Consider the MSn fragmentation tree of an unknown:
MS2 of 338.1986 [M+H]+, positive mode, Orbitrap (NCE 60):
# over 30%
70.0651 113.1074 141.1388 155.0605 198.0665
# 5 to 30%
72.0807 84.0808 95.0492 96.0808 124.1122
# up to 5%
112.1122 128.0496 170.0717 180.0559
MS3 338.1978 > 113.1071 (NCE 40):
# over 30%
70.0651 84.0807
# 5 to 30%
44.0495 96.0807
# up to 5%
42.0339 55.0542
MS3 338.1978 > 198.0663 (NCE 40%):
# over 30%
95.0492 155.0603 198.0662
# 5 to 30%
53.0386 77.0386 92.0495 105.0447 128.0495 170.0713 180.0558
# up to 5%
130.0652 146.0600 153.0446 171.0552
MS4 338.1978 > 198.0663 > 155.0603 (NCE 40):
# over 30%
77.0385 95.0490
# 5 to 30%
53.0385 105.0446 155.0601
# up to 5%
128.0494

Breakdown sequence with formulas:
C19H24N5O+ -(C13H11N3O)-> C6H13N2+
C19H24N5O+ -(C8H16N2)-> C11H8N3O+ -(CHNO)-> C10H7N2+
Formula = C19H23N5O
Smiles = O=C(Nc1ccc(-c2ccccc2)nn1)N1CCC(N2CCCC2)C1
